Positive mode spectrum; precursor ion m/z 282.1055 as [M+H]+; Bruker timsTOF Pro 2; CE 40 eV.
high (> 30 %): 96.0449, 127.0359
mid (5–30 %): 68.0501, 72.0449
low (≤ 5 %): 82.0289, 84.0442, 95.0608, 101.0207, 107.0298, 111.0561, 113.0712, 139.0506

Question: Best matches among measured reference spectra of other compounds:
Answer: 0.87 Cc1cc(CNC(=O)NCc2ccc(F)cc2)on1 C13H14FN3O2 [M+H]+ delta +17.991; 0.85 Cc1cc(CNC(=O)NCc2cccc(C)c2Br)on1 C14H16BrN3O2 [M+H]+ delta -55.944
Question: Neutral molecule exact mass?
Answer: 281.0976
Question: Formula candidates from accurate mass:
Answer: C8H19N5O2S2 (+0.7 ppm), C13H13F2N3O2 (+2.3 ppm), C12H18ClF2NO2 (-4.2 ppm), C8H14ClF2N7 (+5.3 ppm), C16H12FN3O (+6.3 ppm); 22 CHNOPSFCl formulas within 10 ppm
Question: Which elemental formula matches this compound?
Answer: C13H13F2N3O2
Question: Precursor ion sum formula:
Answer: C13H14F2N3O2+
Question: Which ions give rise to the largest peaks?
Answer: 139.0506 C6H7N2O2+, 127.0359 C7H5F2+, 96.0449 C5H6NO+, 82.0289 C4H4NO+, 72.0449 C3H6NO+, 68.0501 C4H6N+
Question: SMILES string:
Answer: c1cc(F)c(CNC(=O)NCc2cc(C)no2)cc1F
